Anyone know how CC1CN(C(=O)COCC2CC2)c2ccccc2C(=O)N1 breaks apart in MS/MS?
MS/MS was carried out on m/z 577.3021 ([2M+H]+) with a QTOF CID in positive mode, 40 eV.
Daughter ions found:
strong (>30%): 235.1080 289.1543 177.1032
medium (5-30%): 189.1034 218.0977
